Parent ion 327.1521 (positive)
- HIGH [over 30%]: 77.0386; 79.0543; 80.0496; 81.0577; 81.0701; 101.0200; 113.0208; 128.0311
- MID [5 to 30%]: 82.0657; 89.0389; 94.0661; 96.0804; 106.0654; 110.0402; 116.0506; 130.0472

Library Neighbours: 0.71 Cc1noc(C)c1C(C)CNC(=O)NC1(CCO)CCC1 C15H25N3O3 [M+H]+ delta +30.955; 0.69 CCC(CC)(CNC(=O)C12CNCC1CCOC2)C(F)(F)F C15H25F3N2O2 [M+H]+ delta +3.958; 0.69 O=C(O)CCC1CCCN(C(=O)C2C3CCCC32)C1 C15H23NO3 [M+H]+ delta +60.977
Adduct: [M+H]+
Candidate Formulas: C17H24FO3P (+0.3 ppm), C16H20F2N2O3 (+1.9 ppm), C10H23ClN6O4 (-6.5 ppm), C13H24F2N2O3S (-8.4 ppm); 42 CHNOPSFCl formulas within 10 ppm
Formula: C16H20F2N2O3
Rdbe: 7
Groups: amide, benzene ring, aryl fluoride
Smiles: CCOC1CC(NC(=O)C(=O)Nc2cc(F)cc(F)c2)C1(C)C
Name: N'-(3,5-difluorophenyl)-N-(3-ethoxy-2,2-dimethylcyclobutyl)ethanediamide
Instrument: Bruker timsTOF Pro 2
Collision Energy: 60 eV
Ccs: 179.6
